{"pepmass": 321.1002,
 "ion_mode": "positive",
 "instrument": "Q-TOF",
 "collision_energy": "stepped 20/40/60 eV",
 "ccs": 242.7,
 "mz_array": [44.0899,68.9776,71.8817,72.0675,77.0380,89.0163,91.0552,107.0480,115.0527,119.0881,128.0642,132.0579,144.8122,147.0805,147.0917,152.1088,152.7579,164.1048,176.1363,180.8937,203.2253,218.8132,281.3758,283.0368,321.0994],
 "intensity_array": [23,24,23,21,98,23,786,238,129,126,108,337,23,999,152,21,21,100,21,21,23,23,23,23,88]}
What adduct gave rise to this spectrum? [M+H]+
Based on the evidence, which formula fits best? C16H17ClN2O3
Suggested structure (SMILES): Cc1noc(Cl)c1CC(=O)NCC1CCOc2ccccc21
